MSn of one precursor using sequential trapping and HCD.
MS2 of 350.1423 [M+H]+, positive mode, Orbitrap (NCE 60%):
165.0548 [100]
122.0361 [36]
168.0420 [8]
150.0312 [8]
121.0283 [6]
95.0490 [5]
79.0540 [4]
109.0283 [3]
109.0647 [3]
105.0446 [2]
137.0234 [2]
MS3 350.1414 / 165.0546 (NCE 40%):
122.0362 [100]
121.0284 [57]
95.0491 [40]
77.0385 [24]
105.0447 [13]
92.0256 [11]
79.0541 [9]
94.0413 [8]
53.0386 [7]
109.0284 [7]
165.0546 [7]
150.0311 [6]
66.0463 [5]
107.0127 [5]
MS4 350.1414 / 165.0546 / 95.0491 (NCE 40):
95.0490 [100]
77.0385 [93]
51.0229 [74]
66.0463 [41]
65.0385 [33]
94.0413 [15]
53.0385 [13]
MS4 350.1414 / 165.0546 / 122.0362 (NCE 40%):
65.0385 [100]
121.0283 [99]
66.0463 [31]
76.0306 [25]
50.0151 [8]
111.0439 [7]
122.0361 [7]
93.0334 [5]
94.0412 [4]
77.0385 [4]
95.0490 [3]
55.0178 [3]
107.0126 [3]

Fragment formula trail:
C18H24NO4S+, minus C9H15NOS gives C9H9O3+, minus C3H2O2 gives C6H7O+
C18H24NO4S+, minus C9H15NOS gives C9H9O3+, minus C2H3O gives C7H6O2+
1. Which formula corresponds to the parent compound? C18H23NO4S
2. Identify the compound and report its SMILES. COc1cccc(C(=O)NCCC(CCO)c2cccs2)c1OC
